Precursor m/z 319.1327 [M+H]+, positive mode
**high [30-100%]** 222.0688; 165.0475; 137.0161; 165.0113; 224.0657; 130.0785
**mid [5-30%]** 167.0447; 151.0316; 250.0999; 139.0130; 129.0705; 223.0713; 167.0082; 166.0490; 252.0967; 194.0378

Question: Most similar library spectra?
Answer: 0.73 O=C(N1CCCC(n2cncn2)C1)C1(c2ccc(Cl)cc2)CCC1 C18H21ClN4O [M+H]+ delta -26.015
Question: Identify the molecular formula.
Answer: C16H19ClN4O
Question: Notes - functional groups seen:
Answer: amide, benzene ring, aryl chloride
Question: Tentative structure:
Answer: O=C(NCCCn1cncn1)C1(c2cccc(Cl)c2)CCC1
Question: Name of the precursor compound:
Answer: 1-(3-chlorophenyl)-N-[3-(1H-1,2,4-triazol-1-yl)propyl]cyclobutane-1-carboxamide
Question: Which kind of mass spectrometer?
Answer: Bruker timsTOF Pro 2
Question: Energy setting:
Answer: 40 eV
Question: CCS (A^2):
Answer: 170.7
